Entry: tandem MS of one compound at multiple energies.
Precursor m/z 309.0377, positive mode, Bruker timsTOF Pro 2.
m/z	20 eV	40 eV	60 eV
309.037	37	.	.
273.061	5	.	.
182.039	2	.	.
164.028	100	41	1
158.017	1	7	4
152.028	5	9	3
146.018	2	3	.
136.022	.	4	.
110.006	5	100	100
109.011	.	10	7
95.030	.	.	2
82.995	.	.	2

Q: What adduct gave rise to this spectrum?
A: [M+H]+
Q: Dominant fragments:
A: 164.028 C7H6N3S+
Q: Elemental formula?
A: C13H10ClFN4S
Q: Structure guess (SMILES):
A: Fc1ccc(NCc2nc(-c3cccs3)n[nH]2)c(Cl)c1
